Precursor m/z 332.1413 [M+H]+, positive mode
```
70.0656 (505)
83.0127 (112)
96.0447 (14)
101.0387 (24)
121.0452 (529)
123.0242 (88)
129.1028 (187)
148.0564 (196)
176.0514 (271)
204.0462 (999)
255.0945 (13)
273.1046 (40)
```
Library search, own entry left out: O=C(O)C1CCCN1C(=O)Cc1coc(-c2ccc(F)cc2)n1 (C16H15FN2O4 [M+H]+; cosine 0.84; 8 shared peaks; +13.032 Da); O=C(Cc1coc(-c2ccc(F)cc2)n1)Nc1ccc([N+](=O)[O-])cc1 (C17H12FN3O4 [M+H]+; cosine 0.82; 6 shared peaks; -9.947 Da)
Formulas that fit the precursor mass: C17H18FN3O3 (+2.4 ppm), C15H20F3N3S (+3.1 ppm), C12H27ClFN3S2 (+6.4 ppm); 56 CHNOPSFCl formulas within 10 ppm
Best-fit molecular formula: C17H18FN3O3
Main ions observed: 204.0462 C11H7FNO2+; 176.0514 C10H7FNO+; 70.0656 C4H8N+
For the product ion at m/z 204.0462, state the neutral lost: C6H12N2O
Structurally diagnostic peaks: 70.0656 = pyrrolinium (proline/pyrrolidine immonium)
Tentative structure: CNC(=O)C1CCCN1C(=O)Cc1coc(-c2ccc(F)cc2)n1
MS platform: Bruker timsTOF Pro 2
Which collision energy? 40 eV
Collision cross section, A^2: 172.6
